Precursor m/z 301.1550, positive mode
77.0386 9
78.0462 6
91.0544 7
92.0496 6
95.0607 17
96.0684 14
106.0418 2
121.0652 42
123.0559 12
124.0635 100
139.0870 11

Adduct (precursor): [M+H]+. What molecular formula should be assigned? C17H20N2O3. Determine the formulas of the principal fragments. 124.0635 C6H8N2O+, 123.0559 C6H7N2O+, 121.0652 C8H9O+, 96.0684 C5H8N2+, 95.0607 C5H7N2+. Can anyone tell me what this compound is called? N-(3-methoxy-6-methylpyridin-2-yl)-3-(4-methoxyphenyl)propanamide. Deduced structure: COc1ccc(CCC(=O)Nc2nc(C)ccc2OC)cc1. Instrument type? Bruker timsTOF Pro 2. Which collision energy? 60 eV. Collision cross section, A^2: 164.8.
